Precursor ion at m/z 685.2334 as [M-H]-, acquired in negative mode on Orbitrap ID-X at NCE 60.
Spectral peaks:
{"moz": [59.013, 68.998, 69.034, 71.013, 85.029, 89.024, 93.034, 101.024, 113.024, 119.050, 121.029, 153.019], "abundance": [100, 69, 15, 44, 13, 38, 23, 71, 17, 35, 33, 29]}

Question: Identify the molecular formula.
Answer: C31H42O17
Question: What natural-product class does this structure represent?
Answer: Terpenoids; Monoterpenoids; Secoiridoid monoterpenoids
Question: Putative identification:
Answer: Nuezhenide
Question: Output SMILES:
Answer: CC=C1C(OC2OC(CO)C(O)C(O)C2O)OC=C(C(=O)OC)C1CC(=O)OCC1OC(OCCc2ccc(O)cc2)C(O)C(O)C1O
Question: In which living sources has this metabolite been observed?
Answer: Ligustrum lucidum, Ligustrum japonicum, Syringa vulgaris, Fraxinus excelsior, among others
